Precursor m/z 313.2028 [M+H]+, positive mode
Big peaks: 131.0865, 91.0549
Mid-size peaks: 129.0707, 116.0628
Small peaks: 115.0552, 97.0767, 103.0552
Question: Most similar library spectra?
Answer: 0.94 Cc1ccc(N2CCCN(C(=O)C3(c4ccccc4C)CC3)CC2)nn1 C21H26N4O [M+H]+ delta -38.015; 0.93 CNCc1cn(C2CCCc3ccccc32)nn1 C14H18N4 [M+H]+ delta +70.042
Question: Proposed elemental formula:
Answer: C18H24N4O
Question: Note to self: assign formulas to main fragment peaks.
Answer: 131.0865 C10H11+; 129.0707 C10H9+; 91.0549 C7H7+
Question: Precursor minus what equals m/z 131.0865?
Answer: C8H14N4O
Question: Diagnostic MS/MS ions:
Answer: 91.0549 = benzyl/tropylium
Question: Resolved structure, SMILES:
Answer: CC(=Cc1ccccc1)CN1CCN(C)C(c2nc(C)no2)C1
Question: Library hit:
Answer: 1-methyl-2-(3-methyl-1,2,4-oxadiazol-5-yl)-4-(2-methyl-3-phenylprop-2-en-1-yl)piperazine
Question: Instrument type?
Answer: Bruker timsTOF Pro 2
Question: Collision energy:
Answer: 40 eV
Question: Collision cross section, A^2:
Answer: 178.2
